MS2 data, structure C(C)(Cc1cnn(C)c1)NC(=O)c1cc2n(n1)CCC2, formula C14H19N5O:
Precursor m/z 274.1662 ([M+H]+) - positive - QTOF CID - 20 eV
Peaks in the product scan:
mz,intensity,formula
123.0923,100,C7H11N2+
135.0559,36,C7H7N2O+
274.1667,24,C14H20N5O+
95.0614,11,C5H7N2+
152.0823,3,C7H10N3O+
Collision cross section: 168.1
